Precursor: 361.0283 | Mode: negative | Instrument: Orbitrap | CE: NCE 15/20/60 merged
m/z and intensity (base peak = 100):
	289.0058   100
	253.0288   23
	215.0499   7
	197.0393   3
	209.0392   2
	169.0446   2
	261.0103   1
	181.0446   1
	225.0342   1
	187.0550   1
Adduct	[M-H]-
Formula	C18H12ClFO5
Smiles	CC(Oc1ccc2c(-c3ccc(F)cc3Cl)cc(=O)oc2c1)C(=O)O
